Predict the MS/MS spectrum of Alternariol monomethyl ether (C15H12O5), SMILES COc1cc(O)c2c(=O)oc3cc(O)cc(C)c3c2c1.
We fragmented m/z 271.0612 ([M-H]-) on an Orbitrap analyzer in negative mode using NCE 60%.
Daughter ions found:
155.050/10 | 156.058/6 | 172.053/6 | 183.045/37 "C12H7O2-" | 184.052/5 "C12H8O2-" | 185.024/6 | 186.032/8 | 187.040/3 | 199.040/11 "C12H7O3-" | 200.047/10 "C12H8O3-" | 211.039/25 "C13H7O3-" | 213.019/49 "C12H5O4-" | 227.034/63 "C13H7O4-" | 228.042/90 "C13H8O4-" | 255.029/100 "C14H7O5-" | 256.037/47 "C14H8O5-"
